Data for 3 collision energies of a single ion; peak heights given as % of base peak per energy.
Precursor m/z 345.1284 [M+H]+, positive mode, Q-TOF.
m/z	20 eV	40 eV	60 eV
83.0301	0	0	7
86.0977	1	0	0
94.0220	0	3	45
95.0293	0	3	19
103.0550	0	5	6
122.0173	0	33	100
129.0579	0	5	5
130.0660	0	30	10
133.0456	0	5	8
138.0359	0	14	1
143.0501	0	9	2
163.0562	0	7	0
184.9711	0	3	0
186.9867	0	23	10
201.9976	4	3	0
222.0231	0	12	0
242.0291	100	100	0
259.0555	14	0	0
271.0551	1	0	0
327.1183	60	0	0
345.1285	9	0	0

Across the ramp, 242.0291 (C10H9FNO3S+) is the base peak at the low end and 122.0173 (C7H3FO+) at the high end.
What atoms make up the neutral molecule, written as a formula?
C15H21FN2O4S
What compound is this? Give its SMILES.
CCCC(O)CNC(=O)c1ccc(F)c(S(=O)(=O)NC2CC2)c1
Known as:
3-(cyclopropylsulfamoyl)-4-fluoro-N-(2-hydroxypentyl)benzamide
